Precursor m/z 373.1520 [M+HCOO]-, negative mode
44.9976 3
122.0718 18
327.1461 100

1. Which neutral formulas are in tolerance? C9H22ClFN8O2 (-0.1 ppm), C17H20N4O3 (+0.8 ppm), C14H29FO3S2 (-1.3 ppm), C13H25FO8 (+1.4 ppm); 23 CHNOPSFCl formulas within 5 ppm
2. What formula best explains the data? C17H20N4O3
3. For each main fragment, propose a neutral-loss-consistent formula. 327.1461 C17H19N4O3-; 122.0718 C6H8N3-; 44.9976 CHO2-
4. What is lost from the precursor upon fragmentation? CH2O2 (formic acid from the adduct) to 327.1461
5. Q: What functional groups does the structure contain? ester, urea, benzene ring, imidazole
6. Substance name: ETHYL 2-[4-({1H,4H,5H,6H,7H-IMIDAZO[4,5-C]PYRIDINE-5-CARBONYL}AMINO)PHENYL]ACETATE
7. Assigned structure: c1(NC(=O)N2CCc3nc[nH]c3C2)ccc(CC(=O)OCC)cc1
8. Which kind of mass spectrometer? Orbitrap ID-X
9. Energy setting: NCE 15%
